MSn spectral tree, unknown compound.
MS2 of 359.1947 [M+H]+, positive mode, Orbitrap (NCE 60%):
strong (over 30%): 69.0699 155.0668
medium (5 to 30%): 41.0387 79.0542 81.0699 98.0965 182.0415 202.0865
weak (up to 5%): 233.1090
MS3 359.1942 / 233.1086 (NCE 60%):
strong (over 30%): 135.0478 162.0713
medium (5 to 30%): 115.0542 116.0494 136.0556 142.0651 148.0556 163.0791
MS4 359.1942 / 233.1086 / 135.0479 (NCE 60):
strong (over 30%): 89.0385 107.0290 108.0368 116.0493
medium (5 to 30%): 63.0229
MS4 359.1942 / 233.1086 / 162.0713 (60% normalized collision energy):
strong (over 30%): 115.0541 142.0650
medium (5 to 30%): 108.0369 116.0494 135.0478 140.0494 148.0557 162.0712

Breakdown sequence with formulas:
C18H26F3N2O2+, minus C5H12F2O gives C13H14FN2O+
{"formula": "C18H25F3N2O2", "smiles": "CC(CCNC(=O)N1CC(C(C)(C)O)C1)c1cccc(C(F)(F)F)c1"}
